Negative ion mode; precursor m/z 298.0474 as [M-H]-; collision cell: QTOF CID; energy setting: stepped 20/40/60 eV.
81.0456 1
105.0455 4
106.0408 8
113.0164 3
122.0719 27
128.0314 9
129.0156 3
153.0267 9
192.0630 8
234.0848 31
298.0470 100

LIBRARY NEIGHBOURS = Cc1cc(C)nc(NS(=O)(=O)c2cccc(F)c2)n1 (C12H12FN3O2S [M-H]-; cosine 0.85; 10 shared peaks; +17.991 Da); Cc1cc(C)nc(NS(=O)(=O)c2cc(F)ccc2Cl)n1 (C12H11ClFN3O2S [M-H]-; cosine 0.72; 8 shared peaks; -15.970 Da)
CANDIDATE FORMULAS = C9H12F3N3O3S (-1.6 ppm), C12H11F2N3O2S (+2.2 ppm), C12H14NO6P (-4.0 ppm), C9H10ClN7O3 (+4.4 ppm), C8H14ClN3O7 (+8.9 ppm); 52 CHNOPSFCl formulas within 10 ppm
FORMULA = C12H11F2N3O2S
FRAGMENTS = 122.0719 C6H8N3-, 106.0408 C5H4N3-, 105.0455 C6H5N2-
SMILES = Cc1cc(C)nc(NS(=O)(=O)c2cc(F)cc(F)c2)n1
